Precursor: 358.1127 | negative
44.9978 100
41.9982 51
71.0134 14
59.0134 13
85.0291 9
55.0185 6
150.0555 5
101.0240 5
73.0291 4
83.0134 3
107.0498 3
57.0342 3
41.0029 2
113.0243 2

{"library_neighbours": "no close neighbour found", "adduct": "[M+HCOO]-", "formula": "C14H19NO7", "precursor_ion": "C15H20NO9-", "class": "Lipids and lipid-like molecules > Fatty Acyls > Fatty acyl glycosides", "smiles": "NC(=O)C(OC1OC(CO)C(O)C(O)C1O)c1ccccc1", "instrument": "Orbitrap ID-X", "collision_energy": "NCE 60%"}
